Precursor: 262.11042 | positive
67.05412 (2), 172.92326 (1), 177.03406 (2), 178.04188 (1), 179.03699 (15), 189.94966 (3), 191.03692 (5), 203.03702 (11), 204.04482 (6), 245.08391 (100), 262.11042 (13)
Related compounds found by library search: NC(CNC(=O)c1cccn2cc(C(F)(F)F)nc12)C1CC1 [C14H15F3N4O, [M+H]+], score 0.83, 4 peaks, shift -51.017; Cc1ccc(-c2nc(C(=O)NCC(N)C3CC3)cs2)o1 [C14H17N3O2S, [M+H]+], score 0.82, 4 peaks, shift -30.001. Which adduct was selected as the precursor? [M+H]+. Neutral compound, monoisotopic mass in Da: 261.1033. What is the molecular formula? C14H16ClN3. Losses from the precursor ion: H3N (ammonia) to 245.08391. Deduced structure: NC(CNc1ccnc2cc(Cl)ccc12)C1CC1. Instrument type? Orbitrap ID-X. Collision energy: NCE 30.
